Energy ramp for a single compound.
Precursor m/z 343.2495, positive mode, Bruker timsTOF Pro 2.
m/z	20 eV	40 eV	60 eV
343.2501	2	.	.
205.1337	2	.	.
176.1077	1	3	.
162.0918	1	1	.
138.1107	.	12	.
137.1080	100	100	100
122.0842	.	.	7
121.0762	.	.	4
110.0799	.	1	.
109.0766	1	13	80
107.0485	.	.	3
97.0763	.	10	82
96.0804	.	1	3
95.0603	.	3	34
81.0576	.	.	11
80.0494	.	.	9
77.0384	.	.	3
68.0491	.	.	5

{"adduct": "[M+H]+", "fragments": "137.1080 C8H13N2+, 109.0766 C6H9N2+, 97.0763 C5H9N2+, 95.0603 C5H7N2+, 81.0576 C5H7N+", "formula": "C20H30N4O", "smiles": "c1(N2CCC(NCc3cn(C)nc3C(C)C)CC2)cccc(OC)c1"}
